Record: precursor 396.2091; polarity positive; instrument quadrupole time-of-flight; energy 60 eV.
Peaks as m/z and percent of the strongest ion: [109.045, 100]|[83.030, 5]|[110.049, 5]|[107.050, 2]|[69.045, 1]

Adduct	[M+H]+
Neutral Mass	395.2009
Formula	C23H26FN3O2
Fragments	109.045 C7H6F+
Groups	alcohol, secondary amine, benzene ring, imidazole, aryl fluoride
Smiles	OC1CC(Cn2ccnc2)CC1NCc1ccc(OCc2ccccc2F)cc1
